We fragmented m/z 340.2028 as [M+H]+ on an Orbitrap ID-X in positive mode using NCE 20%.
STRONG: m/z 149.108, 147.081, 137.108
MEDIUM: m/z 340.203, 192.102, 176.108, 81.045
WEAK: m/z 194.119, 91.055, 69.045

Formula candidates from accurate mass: C14H31Cl2N5 (-0.4 ppm), C18H30NO3P (-2.4 ppm), C20H25N3O2 (+2.5 ppm), C10H23F2N9O2 (+3.7 ppm), C17H29ClF3N (+4.3 ppm); 15 CHNOPSFCl formulas within 5 ppm. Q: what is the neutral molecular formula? C20H25N3O2. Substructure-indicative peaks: 91.055 = benzyl/tropylium. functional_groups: amide; methoxy; benzene ring; pyrazole. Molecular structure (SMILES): COc1cccc2c1C(C(=O)NCc1cnn(CC3CCC3)c1)CC2.
